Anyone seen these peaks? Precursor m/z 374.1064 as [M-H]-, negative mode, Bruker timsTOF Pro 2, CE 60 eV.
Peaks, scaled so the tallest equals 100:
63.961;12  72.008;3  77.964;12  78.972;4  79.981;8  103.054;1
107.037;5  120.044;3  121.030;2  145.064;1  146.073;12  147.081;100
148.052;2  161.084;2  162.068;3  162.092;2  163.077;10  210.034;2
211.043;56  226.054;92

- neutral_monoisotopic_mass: 375.1140
- Candidate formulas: C19H21NO5S (-1.0 ppm), C12H18FN7O4S (+3.1 ppm), C12H18F5N5OS (-4.1 ppm), C20H23ClNO2P (-4.8 ppm), C10H22ClN5O8 (-5.4 ppm); 106 CHNOPSFCl formulas within 10 ppm
- Empirical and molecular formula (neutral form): C19H21NO5S
- Parent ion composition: C19H20NO5S-
- SMILES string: CC1(C)Cc2cc(S(=O)(=O)NC(Cc3ccccc3)C(=O)O)ccc2O1
